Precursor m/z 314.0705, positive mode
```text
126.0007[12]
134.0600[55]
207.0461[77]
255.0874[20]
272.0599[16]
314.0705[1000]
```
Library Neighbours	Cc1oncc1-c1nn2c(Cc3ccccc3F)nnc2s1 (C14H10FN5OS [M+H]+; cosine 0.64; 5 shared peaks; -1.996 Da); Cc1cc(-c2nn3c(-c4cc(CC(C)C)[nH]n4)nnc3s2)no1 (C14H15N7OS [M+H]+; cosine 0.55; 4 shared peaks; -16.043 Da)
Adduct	[M+H]+
Formula	C14H11N5O2S
Smiles	COc1ccc(-c2nnc3sc(-c4cnoc4C)nn23)cc1
Instrument	Orbitrap ID-X
Collision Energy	NCE 20%
